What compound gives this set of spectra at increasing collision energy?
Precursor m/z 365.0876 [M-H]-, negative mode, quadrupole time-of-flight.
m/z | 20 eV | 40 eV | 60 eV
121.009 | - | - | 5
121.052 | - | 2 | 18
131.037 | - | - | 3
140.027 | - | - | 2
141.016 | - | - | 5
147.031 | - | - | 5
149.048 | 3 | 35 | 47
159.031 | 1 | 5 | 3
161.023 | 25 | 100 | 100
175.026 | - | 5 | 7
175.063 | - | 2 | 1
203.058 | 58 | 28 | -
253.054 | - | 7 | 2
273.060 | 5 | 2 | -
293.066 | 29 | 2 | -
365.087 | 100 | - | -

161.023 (C7H4F3O-) becomes the base peak at high energy, while 365.087 (C16H12F3N4O3-) holds that role at low energy.
FORMULA: C16H13F3N4O3
SMILES: CC(Oc1ccccc1C(F)(F)F)C(=O)Nc1nnc(-c2ccoc2)[nH]1
